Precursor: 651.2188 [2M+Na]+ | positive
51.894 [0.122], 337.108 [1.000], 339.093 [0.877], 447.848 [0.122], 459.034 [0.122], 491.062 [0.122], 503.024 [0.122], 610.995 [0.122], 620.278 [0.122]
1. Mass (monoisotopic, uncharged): 314.1146
2. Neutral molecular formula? C13H19ClN4O3
3. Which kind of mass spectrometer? Bruker timsTOF Pro 2
4. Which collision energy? 60 eV
5. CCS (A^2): 243.0
